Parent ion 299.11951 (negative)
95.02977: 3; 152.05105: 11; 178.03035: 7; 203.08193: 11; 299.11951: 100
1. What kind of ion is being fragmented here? [M-H]-
2. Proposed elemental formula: C17H17FN2O2
3. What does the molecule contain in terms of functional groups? amide, benzene ring, aryl fluoride
4. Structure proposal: CC(NC(=O)CNC(=O)c1cccc(F)c1)c1ccccc1
5. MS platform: Orbitrap ID-X
6. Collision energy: NCE 20%
